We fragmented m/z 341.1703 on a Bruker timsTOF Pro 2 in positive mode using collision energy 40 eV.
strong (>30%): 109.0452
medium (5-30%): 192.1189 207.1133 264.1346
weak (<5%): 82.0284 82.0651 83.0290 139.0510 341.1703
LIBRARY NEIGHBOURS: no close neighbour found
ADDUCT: [M+H]+
NEUTRAL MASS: 340.1621
CANDIDATE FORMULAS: C17H25FN2O2S (+2.8 ppm), C13H25FN2O7 (-4.6 ppm), C17H20N6O2 (-5.1 ppm); 46 CHNOPSFCl formulas within 10 ppm
FORMULA: C17H25FN2O2S
RDBE: 6
GROUPS: tertiary amine, sulfonamide, benzene ring, piperidine, aryl fluoride
SMILES: O=S(=O)(CC1CCC1)NC1CCN(Cc2ccccc2F)CC1
